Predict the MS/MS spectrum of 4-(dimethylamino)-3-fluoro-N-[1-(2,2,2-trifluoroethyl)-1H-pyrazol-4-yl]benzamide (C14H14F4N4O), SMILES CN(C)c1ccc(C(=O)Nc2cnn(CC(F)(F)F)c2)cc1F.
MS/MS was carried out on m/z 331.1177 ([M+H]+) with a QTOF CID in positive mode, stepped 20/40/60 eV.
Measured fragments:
77.0392; 0.03,
91.0547; 0.03,
97.0452; 0.03,
109.0453; 0.05,
110.0504; 0.03,
118.0655; 0.03,
122.0407; 0.03,
123.0482; 0.08,
138.0717; 0.11,
152.0510; 0.11,
166.0667; 1.00,
331.1180; 0.29
